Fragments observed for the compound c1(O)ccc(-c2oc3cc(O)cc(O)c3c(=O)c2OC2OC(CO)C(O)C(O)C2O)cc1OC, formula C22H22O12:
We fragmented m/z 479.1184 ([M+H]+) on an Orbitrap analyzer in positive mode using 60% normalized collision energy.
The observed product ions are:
69.033 45 "C4H5O+", 85.028 90 "C4H5O2+", 153.018 81 "C7H5O4+", 274.048 39 "C14H10O6+", 285.040 38 "C15H9O6+", 302.043 100 "C15H10O7+", 317.066 96 "C16H13O7+"
